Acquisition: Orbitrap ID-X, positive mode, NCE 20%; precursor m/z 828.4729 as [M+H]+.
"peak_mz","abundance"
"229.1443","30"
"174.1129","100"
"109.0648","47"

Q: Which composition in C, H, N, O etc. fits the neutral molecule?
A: C42H69NO15
Q: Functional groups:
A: ester, lactone, aldehyde, alcohol, methoxy, tertiary amine
Q: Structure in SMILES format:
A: COC1C(OC(C)=O)CC(=O)OC(C)CC=CC=CC(O)C(C)CC(CC=O)C1OC1OC(C)C(OC2CC(C)(O)C(OC(=O)CC(C)C)C(C)O2)C(N(C)C)C1O
Q: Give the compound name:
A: josamycin
